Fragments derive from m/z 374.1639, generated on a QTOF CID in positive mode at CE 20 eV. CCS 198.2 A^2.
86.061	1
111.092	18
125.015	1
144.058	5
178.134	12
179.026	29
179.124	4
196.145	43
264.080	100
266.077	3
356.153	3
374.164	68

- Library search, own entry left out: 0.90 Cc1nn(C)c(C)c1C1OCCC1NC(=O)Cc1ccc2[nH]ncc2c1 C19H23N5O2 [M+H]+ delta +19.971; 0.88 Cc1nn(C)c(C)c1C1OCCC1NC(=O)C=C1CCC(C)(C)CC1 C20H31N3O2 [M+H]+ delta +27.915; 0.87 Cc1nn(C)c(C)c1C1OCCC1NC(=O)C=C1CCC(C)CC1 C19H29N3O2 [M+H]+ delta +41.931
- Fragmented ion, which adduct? [M+H]+
- MolecularFormula: C20H24ClN3O2
- Annotate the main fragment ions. 264.080 C14H15ClNO2+; 196.145 C10H18N3O+; 179.026 C10H8ClO+; 178.134 C10H16N3+; 111.092 C6H11N2+
- Proposed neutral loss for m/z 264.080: C6H10N2
- Connectivity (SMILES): Cc1nn(C)c(C)c1C1OCCC1NC(=O)C1CC1c1ccc(Cl)cc1
